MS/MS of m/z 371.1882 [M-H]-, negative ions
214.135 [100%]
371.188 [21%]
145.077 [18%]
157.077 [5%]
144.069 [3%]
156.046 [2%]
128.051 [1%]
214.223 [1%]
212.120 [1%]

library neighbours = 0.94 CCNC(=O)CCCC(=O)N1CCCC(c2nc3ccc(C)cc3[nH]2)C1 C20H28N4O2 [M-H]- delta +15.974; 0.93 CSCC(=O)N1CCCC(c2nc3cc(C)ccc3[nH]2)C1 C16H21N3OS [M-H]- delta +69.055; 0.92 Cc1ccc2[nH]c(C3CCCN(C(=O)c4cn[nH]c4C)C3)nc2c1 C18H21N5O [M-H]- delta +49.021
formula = C23H24N4O
rdbe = 14
groups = amide; benzene ring; indole; piperidine; imidazole
smiles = Cc1ccc2[nH]c(C3CCCN(C(=O)Cc4c[nH]c5ccccc45)C3)nc2c1
name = 2-(1H-indol-3-yl)-1-[3-(5-methyl-1H-1,3-benzodiazol-2-yl)piperidin-1-yl]ethan-1-one
instrument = Bruker timsTOF Pro 2
collision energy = stepped 20/40/60 eV
ccs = 190.5
